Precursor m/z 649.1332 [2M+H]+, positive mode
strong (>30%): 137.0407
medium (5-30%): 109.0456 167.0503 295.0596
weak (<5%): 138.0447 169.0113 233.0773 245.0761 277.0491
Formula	C16H14F2O3S
Precursor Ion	C32H29F4O6S2+
Smiles	O=S(Cc1cccc(F)c1)Cc1cc(F)cc2c1OCOC2
Name	6-fluoro-8-{[(3-fluorophenyl)methanesulfinyl]methyl}-2,4-dihydro-1,3-benzodioxine
Instrument	Bruker timsTOF Pro 2
Collision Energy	60 eV
Ccs	234.6
